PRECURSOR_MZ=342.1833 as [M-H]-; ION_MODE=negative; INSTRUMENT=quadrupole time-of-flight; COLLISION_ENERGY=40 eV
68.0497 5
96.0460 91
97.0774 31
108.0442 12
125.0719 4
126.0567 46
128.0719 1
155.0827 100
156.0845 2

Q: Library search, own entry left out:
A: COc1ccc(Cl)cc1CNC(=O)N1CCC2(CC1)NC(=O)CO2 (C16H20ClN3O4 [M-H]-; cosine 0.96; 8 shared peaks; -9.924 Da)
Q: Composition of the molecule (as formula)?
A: C19H25N3O3
Q: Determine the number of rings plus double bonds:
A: 9
Q: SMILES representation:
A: O=C1COC2(CCN(C(=O)NCC3CC(c4ccccc4)C3)CC2)N1
